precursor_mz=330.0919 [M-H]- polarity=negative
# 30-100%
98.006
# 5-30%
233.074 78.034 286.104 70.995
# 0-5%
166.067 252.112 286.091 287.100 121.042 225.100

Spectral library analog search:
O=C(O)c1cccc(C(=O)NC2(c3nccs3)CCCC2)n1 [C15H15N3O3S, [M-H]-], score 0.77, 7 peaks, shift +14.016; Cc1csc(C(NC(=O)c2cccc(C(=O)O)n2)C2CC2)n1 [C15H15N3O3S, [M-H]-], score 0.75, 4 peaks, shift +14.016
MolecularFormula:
C16H17N3O3S
Assign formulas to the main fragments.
286.104 C15H16N3OS-; 98.006 C4H4NS-; 78.034 C5H4N-
How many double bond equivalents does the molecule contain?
10
Annotated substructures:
carboxylic acid; amide; pyridine; thiazole
Structure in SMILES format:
C(=O)(NC1(c2nc(C)cs2)CCCC1)c1cccc(C(=O)O)n1
Instrument:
Bruker timsTOF Pro 2
CE:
40 eV
CCS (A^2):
201.7
